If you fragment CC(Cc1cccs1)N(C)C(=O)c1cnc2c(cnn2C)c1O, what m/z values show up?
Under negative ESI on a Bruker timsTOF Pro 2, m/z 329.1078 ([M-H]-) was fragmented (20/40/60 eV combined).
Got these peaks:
MAJOR (over 30%) | 148.0521 [C7H6N3O-]; 205.0732 [C9H9N4O2-]; 329.1082 [C16H17N4O2S-]
MODERATE (5 to 30%) | 133.0280; 146.0364 [C7H4N3O-]; 147.0439; 231.0889 [C11H11N4O2-]
